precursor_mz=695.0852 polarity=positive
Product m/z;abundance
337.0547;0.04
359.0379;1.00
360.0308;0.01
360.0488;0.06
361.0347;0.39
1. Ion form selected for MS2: [2M+Na]+
2. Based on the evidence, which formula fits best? C13H12ClF3N2O3
3. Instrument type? Bruker timsTOF Pro 2
4. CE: stepped 20/40/60 eV
5. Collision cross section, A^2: 241.7
